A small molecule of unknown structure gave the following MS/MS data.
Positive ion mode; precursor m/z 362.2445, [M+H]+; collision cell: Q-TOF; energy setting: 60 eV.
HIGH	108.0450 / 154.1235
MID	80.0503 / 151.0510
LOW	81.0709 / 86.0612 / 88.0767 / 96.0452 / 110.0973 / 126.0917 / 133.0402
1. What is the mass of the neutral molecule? 361.2365
2. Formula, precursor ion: C20H32N3O3+
3. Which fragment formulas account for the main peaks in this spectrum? 154.1235 C9H16NO+; 151.0510 C7H7N2O2+; 108.0450 C6H6NO+; 88.0767 C4H10NO+; 80.0503 C5H6N+
4. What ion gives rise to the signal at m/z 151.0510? C7H7N2O2+
5. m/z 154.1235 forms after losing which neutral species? C11H16N2O2
6. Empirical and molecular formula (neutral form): C20H31N3O3
7. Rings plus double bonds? 7
8. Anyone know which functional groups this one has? amide; tertiary amine; pyridine; morpholine
9. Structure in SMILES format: CC(C)Oc1ccc(CNC(=O)CC2(N3CCOCC3)CCCC2)cn1
